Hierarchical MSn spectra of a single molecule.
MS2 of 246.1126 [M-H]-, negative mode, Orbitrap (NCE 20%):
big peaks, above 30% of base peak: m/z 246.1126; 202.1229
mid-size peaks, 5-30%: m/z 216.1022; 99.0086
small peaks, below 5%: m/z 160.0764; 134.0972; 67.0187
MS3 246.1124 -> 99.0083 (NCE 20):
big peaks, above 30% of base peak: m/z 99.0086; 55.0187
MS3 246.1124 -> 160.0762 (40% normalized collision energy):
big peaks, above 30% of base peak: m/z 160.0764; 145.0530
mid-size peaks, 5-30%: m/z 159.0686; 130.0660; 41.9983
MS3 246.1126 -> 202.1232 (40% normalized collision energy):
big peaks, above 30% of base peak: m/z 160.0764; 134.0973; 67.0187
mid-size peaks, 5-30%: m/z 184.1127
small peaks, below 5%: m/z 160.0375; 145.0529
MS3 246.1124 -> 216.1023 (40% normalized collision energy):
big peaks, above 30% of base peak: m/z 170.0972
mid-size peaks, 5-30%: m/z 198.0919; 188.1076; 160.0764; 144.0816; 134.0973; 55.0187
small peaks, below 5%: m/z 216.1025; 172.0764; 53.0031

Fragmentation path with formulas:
C14H16NO3- -(C10H13N)-> C4H3O3-
C14H16NO3- -(C4H6O2)-> C10H10NO-
C14H16NO3- -(CO2)-> C13H16NO-
C14H16NO3- -(CH2O)-> C13H14NO2-
Q: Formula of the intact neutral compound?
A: C14H17NO3
Q: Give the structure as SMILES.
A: Cc1cc(C)c(N2CC(C(=O)O)CC2=O)c(C)c1
